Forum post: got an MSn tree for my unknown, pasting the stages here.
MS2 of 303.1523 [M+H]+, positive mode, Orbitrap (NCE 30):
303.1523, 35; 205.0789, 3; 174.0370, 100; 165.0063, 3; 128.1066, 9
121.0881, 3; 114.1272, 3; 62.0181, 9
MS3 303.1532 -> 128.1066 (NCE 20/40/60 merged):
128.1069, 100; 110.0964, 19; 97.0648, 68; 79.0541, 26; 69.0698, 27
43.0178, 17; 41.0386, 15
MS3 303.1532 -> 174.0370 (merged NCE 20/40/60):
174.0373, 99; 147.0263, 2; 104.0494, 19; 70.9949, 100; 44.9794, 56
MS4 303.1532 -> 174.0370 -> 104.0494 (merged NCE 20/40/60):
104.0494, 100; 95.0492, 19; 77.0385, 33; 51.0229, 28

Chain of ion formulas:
C17H23N2OS+ -(C10H9NS)-> C7H14NO+
C17H23N2OS+ -(C7H15NO)-> C10H8NS+
{"formula": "C17H22N2OS", "smiles": "s1cc(CN(C)CC2CCCCO2)nc1-c1ccccc1", "name": "methyl[(oxan-2-yl)methyl][(2-phenyl-1,3-thiazol-4-yl)methyl]amine"}
